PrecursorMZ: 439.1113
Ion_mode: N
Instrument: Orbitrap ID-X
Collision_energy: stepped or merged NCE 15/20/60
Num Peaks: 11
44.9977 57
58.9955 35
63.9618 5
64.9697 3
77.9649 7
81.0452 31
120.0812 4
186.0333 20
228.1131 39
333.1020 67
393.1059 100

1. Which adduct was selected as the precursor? [M+HCOO]-
2. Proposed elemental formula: C17H22N4O3S2
3. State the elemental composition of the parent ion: C18H23N4O5S2-
4. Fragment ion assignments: 393.1059 C17H21N4O3S2-; 333.1020 C15H17N4O3S-; 228.1131 C13H14N3O-; 120.0812 C8H10N-; 81.0452 C4H5N2-; 77.9649 NO2S-; 63.9618 O2S-; 58.9955 C2H3S-
5. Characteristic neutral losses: CH2O2 (formic acid from the adduct) to 393.1059
6. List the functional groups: amide, sulfonamide, thioether, benzene ring, pyrazole
7. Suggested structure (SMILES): O=S(=O)(c1nn(C)cc1C(=O)Nc1cc(C)cc(C)c1)N1CCSCC1
8. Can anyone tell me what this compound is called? N-(3,5-DIMETHYLPHENYL)-1-METHYL-3-(THIOMORPHOLINE-4-SULFONYL)-1H-PYRAZOLE-4-CARBOXAMIDE
